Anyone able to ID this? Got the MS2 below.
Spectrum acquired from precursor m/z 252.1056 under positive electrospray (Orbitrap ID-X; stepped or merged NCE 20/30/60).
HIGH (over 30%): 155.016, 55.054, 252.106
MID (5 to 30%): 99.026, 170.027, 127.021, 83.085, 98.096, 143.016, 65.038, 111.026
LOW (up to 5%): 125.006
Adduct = [M+H]+
Neutral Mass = 251.0980
Precursor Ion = C13H18NO2S+
Fragments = 170.027 C7H8NO2S+, 155.016 C7H7O2S+, 143.016 C6H7O2S+, 127.021 C6H7OS+, 99.026 C5H7S+, 98.096 C6H12N+, 83.085 C6H11+, 55.054 C4H7+
Formula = C13H17NO2S
Rdbe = 6
Groups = carboxylic acid; tertiary amine; thiophene
Smiles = O=C(O)c1cc2c(s1)CN(C1CCCCC1)C2
